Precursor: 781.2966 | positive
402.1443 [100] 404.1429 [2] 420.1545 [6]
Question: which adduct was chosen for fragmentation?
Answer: [2M+Na]+
Question: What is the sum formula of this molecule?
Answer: C16H24F3N3O2S
Question: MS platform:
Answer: Bruker timsTOF Pro 2
Question: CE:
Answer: 40 eV
Question: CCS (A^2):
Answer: 283.5
